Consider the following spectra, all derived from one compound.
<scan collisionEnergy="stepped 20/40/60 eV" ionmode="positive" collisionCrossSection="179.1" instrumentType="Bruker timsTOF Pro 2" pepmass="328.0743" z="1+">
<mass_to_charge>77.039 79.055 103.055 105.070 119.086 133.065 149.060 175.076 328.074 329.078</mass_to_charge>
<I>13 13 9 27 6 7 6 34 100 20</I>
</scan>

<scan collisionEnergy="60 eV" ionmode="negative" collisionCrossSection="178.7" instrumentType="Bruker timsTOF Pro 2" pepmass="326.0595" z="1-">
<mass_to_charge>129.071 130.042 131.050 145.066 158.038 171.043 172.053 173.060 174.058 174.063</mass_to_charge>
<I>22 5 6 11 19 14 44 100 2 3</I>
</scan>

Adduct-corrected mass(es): 327.0670 from 328.0743 as [M+H]+, 327.0668 from 326.0595 as [M-H]-.
Neutral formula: C18H14ClNO3
Note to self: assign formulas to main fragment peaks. from the [M-H]- precursor, 173.060 C11H9O2-; 171.043 C11H7O2-; 145.066 C10H9O-; 131.050 C9H7O-; 129.071 C10H9-
Can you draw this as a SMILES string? Cc1ccc2c(=O)cc(C(=O)Nc3ccc(Cl)cc3)oc2c1C
